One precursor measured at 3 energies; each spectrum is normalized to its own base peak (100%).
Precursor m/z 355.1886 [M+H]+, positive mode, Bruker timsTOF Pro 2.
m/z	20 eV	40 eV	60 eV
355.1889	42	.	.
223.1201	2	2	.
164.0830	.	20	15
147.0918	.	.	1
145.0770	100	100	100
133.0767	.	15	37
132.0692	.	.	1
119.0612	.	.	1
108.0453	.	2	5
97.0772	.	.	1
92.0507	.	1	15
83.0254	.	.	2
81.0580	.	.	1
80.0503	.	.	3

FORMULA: C18H22N6O2
SMILES: CC(=O)NC1(c2nc(C)no2)CCN(Cc2cnc3ccc(C)cn23)C1
